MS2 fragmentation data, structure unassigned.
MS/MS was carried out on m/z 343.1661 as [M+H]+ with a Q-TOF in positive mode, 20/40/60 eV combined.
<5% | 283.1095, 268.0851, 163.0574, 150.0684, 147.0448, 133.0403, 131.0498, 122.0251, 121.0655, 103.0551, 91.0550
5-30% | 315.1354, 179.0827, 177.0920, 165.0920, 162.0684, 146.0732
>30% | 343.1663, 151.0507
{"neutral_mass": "342.1580", "precursor_ion": "C19H23N2O4+", "fragments": "179.0827 C9H11N2O2+, 177.0920 C11H13O2+, 165.0920 C10H13O2+, 151.0507 C7H7N2O2+, 146.0732 C10H10O+", "formula": "C19H22N2O4", "rdbe": "10", "groups": "ester; methoxy; aniline nitrogen; benzene ring; pyridine", "smiles": "O=C(OCC)c1ccc(N2CCc3cc(OC)c(OC)cc3C2)nc1"}
